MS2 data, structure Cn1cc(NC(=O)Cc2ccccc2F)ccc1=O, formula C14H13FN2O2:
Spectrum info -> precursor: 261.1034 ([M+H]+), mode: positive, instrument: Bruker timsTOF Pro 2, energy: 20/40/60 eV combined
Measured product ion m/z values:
+++ [> 30 %] | 125.071 [C6H9N2O+] / 261.104 [C14H14FN2O2+]
++ [5–30 %] | 80.050 [C5H6N+] / 82.053 [C4H6N2+] / 97.052 / 107.061 [C6H7N2+] / 109.045 [C7H6F+] / 110.048 [C5H6N2O+] / 124.063 [C6H8N2O+] / 151.051 [C7H7N2O2+]
+ [≤ 5 %] | 126.055
